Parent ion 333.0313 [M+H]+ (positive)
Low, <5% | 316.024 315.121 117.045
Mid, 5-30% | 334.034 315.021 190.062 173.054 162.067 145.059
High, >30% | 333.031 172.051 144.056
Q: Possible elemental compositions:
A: C15H10Cl2N4O (+2.6 ppm), C13H6ClFN6O2 (+4.7 ppm), C16H5ClN6O (+8.1 ppm), C9H17ClN2O5S2 (-8.2 ppm); 116 CHNOPSFCl formulas within 10 ppm
Q: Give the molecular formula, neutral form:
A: C15H10Cl2N4O
Q: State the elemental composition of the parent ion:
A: C15H11Cl2N4O+
Q: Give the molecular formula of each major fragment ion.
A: 315.021 C15H9Cl2N4+, 172.051 C9H6N3O+, 144.056 C8H6N3+
Q: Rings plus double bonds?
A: 12
Q: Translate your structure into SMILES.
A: n1cccn1-c1cccc(C(=O)Nc2cc(Cl)ccc2Cl)n1
Q: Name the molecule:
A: N-(2,5-dichlorophenyl)-6-(1H-pyrazol-1-yl)pyridine-2-carboxamide
Q: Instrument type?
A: Bruker timsTOF Pro 2
Q: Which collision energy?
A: 20 eV
Q: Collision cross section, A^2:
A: 175.1
